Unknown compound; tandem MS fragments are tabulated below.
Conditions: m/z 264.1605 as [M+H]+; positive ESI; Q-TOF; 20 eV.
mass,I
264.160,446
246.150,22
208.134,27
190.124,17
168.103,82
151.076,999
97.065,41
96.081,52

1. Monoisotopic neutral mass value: 263.1521
2. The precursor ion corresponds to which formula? C15H22NO3+
3. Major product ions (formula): 168.103 C9H14NO2+, 151.076 C9H11O2+, 97.065 C6H9O+, 96.081 C6H10N+
4. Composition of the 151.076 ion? C9H11O2+
5. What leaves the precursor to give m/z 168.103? C6H8O
6. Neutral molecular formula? C15H21NO3
7. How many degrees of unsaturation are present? 6
8. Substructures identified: amide; furan
9. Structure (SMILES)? C=CC1OCCC1NC(=O)c1cc(CC)c(CC)o1
